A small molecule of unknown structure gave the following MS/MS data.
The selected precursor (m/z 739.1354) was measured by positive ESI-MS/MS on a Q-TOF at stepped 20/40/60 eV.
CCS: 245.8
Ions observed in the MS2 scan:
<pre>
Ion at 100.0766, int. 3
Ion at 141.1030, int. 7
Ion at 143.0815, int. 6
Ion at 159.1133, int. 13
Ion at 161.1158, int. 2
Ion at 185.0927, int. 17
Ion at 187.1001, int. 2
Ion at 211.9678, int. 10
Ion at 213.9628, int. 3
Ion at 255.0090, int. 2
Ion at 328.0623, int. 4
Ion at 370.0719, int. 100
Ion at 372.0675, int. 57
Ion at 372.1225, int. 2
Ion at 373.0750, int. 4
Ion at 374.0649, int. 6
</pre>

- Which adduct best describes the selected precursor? [2M+H]+
- Suggest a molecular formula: C16H17Cl2N3O3
- Compound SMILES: CC(=O)NCC1CN(C(=O)c2[nH]c3ccc(Cl)cc3c2Cl)CCO1
